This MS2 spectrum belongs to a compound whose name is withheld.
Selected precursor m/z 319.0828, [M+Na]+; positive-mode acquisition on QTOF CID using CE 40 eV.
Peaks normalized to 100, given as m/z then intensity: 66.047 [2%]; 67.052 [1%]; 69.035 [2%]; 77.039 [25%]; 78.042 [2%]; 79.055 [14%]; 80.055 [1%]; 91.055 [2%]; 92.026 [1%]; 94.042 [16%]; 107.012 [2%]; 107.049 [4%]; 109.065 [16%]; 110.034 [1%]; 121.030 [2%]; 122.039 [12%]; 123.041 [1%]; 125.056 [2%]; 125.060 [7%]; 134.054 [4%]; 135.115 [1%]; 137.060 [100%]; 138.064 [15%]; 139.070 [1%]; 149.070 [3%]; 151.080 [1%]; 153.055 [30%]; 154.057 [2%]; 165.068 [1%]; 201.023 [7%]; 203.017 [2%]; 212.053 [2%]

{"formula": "C14H17ClN2O3", "name": "2-(2-chlorophenoxy)-N-(2-oxoazepan-3-yl)acetamide", "smiles": "c1ccc(OCC(=O)NC2CCCCNC2=O)c(Cl)c1"}
